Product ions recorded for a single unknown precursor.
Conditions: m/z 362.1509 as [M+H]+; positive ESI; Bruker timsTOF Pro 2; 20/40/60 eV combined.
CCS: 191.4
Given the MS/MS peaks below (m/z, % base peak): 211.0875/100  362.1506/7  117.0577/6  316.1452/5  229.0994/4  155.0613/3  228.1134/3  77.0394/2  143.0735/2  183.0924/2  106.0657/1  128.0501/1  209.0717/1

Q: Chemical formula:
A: C21H19N3O3
Q: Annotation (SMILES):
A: O=C(NC(C(=O)O)c1ccccc1)c1nn(-c2ccccc2)c2c1CCC2
